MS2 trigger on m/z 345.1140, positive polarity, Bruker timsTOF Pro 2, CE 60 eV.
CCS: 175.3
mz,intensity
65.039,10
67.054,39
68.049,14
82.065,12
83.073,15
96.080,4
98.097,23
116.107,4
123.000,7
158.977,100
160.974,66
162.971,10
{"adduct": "[M+H]+", "formula": "C16H22Cl2N2O2", "groups": "alcohol, urea, benzene ring, aryl chloride", "smiles": "CN(CC1CC(O)C1)C(=O)NCCCc1ccc(Cl)cc1Cl"}
